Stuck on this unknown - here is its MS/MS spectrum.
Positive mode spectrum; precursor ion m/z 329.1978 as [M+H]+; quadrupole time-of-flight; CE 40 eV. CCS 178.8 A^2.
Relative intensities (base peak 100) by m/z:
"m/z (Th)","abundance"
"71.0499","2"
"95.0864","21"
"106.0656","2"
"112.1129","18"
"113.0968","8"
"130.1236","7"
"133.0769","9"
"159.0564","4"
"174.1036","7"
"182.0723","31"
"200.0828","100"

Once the [M+H]+ adduct is accounted for, M = 329.1978 - 1.0073 = 328.1905 Da.
Got 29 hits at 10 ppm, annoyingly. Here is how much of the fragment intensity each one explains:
C9H26FN8O2P +1.5 ppm, 93%
C18H24N4O2 +1.8 ppm, 100%
C10H28N6O4S +3.8 ppm, 79%
The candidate C18H24N4O2 wins on explained fragment intensity; error +1.8 ppm, RDBE 9.
Observed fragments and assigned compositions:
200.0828 C11H10N3O+, loss of C7H15NO
182.0723 C11H8N3+, loss of C7H17NO2
174.1036 C10H12N3+, loss of C8H13NO2
133.0769 C8H9N2+, loss of C10H16N2O2
130.1236 C7H16NO+, loss of C11H9N3O
113.0968 C7H13O+, loss of C11H12N4O
112.1129 C7H14N+, loss of C11H11N3O2
95.0864 C7H11+, loss of C11H14N4O2
Pieces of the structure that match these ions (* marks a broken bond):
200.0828 *C(=O)Nc1cn(C)nc1-c1ccccc1
174.1036 *Nc1cn(C)nc1-c1ccccc1
130.1236 *N1CCCC1(CC)CO
113.0968 *CCCC(*)(CC)CO
The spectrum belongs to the C18H24N4O2 compound C1(CC)(CO)CCCN1C(=O)Nc1cn(C)nc1-c1ccccc1.
